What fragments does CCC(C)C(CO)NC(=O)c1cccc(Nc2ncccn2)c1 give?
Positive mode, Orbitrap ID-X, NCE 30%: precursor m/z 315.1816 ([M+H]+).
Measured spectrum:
[55.0540,3] "C4H7+";[83.0852,4] "C6H11+";[100.1118,4] "C6H14N+";[170.0713,8] "C10H8N3+";[198.0663,100] "C11H8N3O+";[216.0770,6]
